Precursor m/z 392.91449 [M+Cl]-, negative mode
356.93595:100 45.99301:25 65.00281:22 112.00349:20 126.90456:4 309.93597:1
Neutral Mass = 357.9451
Formula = C11H7IN2O4
Smiles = O=C(Nc1ccc(I)cc1)c1ccc([N+](=O)[O-])o1
Instrument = Orbitrap ID-X
Collision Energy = NCE 15/20/60 merged
